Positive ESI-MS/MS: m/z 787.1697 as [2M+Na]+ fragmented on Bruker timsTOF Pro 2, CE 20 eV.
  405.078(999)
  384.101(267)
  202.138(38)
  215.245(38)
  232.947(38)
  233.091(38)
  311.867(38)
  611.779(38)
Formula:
C18H17ClF2N2O3
